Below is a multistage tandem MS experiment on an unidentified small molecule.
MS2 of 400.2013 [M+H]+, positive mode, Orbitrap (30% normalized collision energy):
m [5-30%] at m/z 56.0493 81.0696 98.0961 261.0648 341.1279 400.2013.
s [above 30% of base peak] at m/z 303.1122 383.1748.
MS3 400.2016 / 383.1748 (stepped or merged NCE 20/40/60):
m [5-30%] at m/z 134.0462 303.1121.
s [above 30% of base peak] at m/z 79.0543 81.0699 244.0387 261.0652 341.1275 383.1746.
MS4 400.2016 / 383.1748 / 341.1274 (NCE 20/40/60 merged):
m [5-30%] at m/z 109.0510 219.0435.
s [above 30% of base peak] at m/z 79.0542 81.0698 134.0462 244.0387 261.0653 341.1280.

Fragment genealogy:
C20H27ClN7+, minus H3N gives C20H24ClN6+, minus C3H6 gives C17H18ClN6+
Q: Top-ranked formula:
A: C20H26ClN7
Q: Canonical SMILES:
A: CC(C)n1cnc2c(Nc3cccc(Cl)c3)nc(NC3CCCCC3N)nc21
